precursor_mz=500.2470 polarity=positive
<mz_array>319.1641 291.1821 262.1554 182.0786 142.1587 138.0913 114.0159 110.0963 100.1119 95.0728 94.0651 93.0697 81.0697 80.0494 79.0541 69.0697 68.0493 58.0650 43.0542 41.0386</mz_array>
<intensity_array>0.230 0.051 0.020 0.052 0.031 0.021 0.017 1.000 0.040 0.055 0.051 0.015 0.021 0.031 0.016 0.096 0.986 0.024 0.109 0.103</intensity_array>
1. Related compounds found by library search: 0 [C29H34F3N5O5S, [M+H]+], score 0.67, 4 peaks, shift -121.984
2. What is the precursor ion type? [M+H]+
3. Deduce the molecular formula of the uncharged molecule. C23H32F3N5O4
4. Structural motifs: amide; lactam; nitrile; piperidine; pyrrolidine; trifluoromethyl
5. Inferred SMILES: CC(C)(C)C(NC(=O)C(F)(F)F)C(=O)N1CC2C(C1C(=O)NC(C#N)CC1CCNC1=O)C2(C)C
6. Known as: Nirmatrelvir
7. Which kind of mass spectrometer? Orbitrap ID-X, MSn scans merged into one pseudo-MS2
8. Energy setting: merged NCE 20/30/40/60
